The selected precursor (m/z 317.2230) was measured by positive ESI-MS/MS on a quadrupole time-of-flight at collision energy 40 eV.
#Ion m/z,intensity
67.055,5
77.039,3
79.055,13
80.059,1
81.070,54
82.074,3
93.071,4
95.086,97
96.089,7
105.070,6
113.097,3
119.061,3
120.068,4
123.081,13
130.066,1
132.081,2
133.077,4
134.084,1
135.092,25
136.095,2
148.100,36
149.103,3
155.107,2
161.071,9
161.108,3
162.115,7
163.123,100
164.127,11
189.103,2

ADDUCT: [M+H]+
NEUTRAL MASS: 316.2151
FORMULA: C19H28N2O2
PRECURSOR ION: C19H29N2O2+
NAME: 2-(3-methoxycyclohexyl)-1-(5-methyl-2,3,4,5-tetrahydro-1H-1,5-benzodiazepin-1-yl)ethan-1-one
SMILES: N1(C(=O)CC2CCCC(OC)C2)CCCN(C)c2ccccc21
